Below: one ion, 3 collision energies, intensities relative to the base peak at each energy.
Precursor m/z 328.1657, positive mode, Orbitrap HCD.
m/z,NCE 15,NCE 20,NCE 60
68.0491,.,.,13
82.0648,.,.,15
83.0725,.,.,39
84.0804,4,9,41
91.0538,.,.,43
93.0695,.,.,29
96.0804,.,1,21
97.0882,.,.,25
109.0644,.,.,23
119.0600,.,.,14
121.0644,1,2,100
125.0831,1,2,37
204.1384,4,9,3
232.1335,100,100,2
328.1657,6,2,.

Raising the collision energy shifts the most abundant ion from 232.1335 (C14H18NO2+) to 121.0644 (C8H9O+).
1. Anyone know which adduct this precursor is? [M+H]+
2. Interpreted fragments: 232.1335 C14H18NO2+; 125.0831 C7H11NO+; 121.0644 C8H9O+; 119.0600 C7H7N2+; 109.0644 C7H9O+; 97.0882 C6H11N+; 96.0804 C6H10N+; 93.0695 C7H9+
3. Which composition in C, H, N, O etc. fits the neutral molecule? C18H21N3O3
4. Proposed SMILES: Cc1ccccc1OCC(=O)N1CCCC(Oc2ccncn2)C1
